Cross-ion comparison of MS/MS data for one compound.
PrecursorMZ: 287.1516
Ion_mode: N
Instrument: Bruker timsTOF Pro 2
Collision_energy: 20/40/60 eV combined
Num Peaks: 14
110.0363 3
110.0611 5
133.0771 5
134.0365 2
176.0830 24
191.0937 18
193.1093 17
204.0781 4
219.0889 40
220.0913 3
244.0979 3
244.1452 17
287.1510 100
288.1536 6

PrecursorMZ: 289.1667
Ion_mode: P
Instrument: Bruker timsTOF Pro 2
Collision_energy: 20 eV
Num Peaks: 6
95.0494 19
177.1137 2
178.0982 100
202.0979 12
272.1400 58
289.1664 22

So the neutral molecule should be 288.1589 from 287.1516 as [M-H]-; 288.1594 from 289.1667 as [M+H]+.
- Empirical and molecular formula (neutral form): C15H20N4O2
- Note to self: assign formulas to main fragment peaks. from the [M+H]+ precursor, 272.1400 C15H18N3O2+, 202.0979 C11H12N3O+, 178.0982 C9H12N3O+, 95.0494 C6H7O+
- Structure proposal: C1CCCN(C(=O)C#CC(C)C)C1c1[nH]ncc1C(N)=O
- Compound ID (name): 5-[1-(4-methylpent-2-ynoyl)piperidin-2-yl]-1H-pyrazole-4-carboxamide
